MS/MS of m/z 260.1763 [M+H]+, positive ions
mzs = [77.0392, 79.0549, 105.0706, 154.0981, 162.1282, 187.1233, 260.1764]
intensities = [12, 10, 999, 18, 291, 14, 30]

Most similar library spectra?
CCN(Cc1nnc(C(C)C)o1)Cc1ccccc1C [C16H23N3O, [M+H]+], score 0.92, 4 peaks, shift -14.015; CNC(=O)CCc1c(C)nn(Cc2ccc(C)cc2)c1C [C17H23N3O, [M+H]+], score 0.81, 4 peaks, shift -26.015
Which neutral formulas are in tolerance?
C15H21N3O (+2.2 ppm), C12H22FN3O2 (-2.2 ppm), C13H26NO2P (-4.2 ppm), C14H26ClNO (-4.9 ppm), C8H18FN9 (+8.1 ppm); 6 CHNOPSFCl formulas within 10 ppm
What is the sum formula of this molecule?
C15H21N3O
MS2 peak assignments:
162.1282 C11H16N+; 105.0706 C8H9+
Canonical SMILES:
c1ccc(CN(CC)Cc2noc(CC)n2)c(C)c1
MS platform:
Bruker timsTOF Pro 2
Collision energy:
20 eV
CCS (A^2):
161.0
